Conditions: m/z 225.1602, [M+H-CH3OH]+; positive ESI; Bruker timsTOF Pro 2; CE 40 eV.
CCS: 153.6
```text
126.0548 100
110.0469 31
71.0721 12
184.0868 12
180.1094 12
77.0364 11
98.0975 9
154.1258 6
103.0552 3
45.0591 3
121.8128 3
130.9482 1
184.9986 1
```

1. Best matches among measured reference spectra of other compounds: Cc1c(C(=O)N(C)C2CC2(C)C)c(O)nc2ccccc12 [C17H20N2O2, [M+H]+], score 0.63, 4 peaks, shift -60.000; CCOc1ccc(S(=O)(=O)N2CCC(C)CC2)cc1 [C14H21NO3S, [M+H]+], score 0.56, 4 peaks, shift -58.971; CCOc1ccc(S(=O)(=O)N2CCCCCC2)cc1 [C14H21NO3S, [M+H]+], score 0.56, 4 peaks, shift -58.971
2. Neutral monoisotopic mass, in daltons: 256.1787
3. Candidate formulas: C13H24N2O3 (+1.7 ppm), C11H21FN6 (-7.9 ppm), C13H24F4 (-8.9 ppm)
4. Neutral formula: C13H24N2O3
5. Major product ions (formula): 126.0548 C6H8NO2+; 110.0469 C5H6N2O+; 71.0721 C4H9N+
6. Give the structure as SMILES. COCCN1CCC(=O)NC(CC(C)(C)C)C1=O
